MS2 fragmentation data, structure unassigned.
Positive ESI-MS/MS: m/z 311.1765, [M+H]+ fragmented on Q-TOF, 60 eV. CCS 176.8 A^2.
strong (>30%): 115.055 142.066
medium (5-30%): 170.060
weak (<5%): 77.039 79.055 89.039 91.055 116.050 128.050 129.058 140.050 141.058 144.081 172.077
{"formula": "C19H22N2O2", "smiles": "Cc1c(C(=O)NC2CC3CC(CO)CC32)cnc2ccccc12"}
